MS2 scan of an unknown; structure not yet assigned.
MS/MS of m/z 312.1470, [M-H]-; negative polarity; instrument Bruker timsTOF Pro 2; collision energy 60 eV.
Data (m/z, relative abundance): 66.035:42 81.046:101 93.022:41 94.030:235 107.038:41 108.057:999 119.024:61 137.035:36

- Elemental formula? C16H19N5O2
- Inferred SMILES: O=C(c1ncccc1O)N1CCCC1Cn1cc(C2CC2)nn1
